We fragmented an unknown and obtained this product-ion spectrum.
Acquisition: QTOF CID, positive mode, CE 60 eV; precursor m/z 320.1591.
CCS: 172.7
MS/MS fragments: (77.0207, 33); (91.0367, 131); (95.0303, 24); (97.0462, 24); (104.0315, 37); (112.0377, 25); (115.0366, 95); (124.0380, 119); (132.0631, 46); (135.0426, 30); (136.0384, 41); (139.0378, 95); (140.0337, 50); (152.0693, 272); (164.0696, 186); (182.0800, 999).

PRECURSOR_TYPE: [M+H]+. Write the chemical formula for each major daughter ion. 182.0800 C7H11F3NO+; 152.0693 C6H9F3N+; 91.0367 C4H5F2+. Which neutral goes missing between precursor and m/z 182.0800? C7H10N2O. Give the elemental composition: C14H20F3N3O2. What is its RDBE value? 5. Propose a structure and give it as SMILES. OC1(C(F)(F)F)CCCN(Cc2nc(C3CCCC3)no2)C1.
